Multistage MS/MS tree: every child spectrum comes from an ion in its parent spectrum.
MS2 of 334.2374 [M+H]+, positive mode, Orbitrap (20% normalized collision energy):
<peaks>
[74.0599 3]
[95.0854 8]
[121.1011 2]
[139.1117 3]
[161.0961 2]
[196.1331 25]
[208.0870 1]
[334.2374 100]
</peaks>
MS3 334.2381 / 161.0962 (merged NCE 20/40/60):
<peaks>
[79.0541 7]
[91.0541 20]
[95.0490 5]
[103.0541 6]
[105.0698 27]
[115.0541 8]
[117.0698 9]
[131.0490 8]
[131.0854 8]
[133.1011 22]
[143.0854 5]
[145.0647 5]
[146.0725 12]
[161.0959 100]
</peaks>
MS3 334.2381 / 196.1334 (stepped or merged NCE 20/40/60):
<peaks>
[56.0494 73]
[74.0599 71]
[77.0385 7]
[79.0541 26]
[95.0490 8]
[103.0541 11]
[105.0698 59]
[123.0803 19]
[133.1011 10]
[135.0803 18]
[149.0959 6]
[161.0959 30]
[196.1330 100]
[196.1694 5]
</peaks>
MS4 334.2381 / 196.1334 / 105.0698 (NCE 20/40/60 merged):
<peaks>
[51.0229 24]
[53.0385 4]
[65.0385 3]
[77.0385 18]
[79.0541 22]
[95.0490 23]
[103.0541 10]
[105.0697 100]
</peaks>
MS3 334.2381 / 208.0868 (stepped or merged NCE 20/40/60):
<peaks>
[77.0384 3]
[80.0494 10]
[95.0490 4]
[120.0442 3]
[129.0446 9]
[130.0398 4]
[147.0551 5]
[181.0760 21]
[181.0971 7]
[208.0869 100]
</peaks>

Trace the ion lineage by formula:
C20H32NO3+, minus C9H19NO2 gives C11H13O+
C20H32NO3+, minus C9H14O gives C11H18NO2+, minus C3H9NO2 gives C8H9+
FORMULA: C20H31NO3
SMILES: C12(CCCC1NCC(O)COc1c(C)cccc1C)CCOCC2
